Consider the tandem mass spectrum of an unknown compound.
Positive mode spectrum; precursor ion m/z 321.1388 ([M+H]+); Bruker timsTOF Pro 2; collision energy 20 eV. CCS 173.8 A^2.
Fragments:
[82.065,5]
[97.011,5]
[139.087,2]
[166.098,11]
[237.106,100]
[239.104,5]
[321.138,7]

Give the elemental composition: C15H20N4O2S. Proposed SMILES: Cc1nc(C2CCCN2CC(=O)N(C)Cc2ccsc2)no1.
